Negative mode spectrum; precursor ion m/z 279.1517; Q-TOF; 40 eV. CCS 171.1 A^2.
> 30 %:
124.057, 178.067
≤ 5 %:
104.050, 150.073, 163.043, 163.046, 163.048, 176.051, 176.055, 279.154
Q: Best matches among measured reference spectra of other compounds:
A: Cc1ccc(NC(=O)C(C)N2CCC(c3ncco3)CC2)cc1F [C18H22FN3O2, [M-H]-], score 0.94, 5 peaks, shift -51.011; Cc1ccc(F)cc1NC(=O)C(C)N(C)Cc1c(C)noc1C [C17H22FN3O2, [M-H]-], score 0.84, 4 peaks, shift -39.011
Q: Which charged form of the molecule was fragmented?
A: [M-H]-
Q: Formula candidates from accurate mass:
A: C15H21FN2O2 (+1.0 ppm), C10H22ClFN6 (+4.0 ppm), C8H18F2N8O (+6.5 ppm); 13 CHNOPSFCl formulas within 10 ppm
Q: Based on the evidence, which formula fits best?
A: C15H21FN2O2
Q: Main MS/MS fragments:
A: 124.057 C7H7FN-
Q: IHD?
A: 6
Q: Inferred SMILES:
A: Cc1ccc(NC(=O)C(C)N2CCOC(C)C2)cc1F
Q: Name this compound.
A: N-(3-fluoro-4-methylphenyl)-2-(2-methylmorpholin-4-yl)propanamide
